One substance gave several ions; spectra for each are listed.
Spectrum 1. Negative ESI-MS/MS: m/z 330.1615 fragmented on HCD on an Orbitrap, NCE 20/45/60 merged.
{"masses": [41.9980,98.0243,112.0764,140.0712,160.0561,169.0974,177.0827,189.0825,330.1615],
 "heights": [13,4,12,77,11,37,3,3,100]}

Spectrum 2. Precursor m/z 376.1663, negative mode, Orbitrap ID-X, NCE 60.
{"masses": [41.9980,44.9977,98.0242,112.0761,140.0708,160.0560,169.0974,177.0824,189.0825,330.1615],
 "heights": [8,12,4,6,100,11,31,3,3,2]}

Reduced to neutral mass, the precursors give 331.1688 from 330.1615 as [M-H]-, 331.1681 from 376.1663 as [M+HCOO]-.
formula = C18H22FN3O2
fragments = from the [M-H]- precursor, 169.0974 C8H13N2O2-; 160.0561 C10H7FN-; 140.0712 C7H10NO2-; 112.0764 C6H10NO-; 41.9980 CNO-
smiles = CC(C)NC(=O)C1CC(=O)N(CCc2c[nH]c3ccc(F)cc23)C1
name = 1-[2-(5-fluoro-1H-indol-3-yl)ethyl]-5-oxo-N-(propan-2-yl)pyrrolidine-3-carboxamide
